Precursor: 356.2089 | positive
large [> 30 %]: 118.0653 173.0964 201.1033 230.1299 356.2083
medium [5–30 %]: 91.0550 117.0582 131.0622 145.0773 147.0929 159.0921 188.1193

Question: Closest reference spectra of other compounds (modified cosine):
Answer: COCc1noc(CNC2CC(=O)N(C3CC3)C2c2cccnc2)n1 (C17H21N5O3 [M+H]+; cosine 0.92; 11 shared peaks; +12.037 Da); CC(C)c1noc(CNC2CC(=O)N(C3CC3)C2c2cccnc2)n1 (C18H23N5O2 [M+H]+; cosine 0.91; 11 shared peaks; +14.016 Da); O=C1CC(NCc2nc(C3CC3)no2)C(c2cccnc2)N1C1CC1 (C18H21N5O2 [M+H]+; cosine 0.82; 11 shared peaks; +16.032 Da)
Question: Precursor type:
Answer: [M+H]+
Question: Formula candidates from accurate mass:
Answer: C19H25N5O2 (+2.2 ppm), C16H31F2NO3S (+6.6 ppm), C16H35ClNO3P (-7.6 ppm), C24H25N3 (-9.1 ppm); 33 CHNOPSFCl formulas within 10 ppm
Question: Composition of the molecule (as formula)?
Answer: C19H25N5O2
Question: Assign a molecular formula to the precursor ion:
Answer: C19H26N5O2+
Question: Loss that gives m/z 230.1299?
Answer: C6H10N2O
Question: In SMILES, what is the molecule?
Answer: CC(C)Cc1noc(CNC2CC(=O)N(C3CC3)C2c2cccnc2)n1
Question: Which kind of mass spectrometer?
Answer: Bruker timsTOF Pro 2
Question: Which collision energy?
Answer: 20/40/60 eV combined
Question: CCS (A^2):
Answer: 189.7
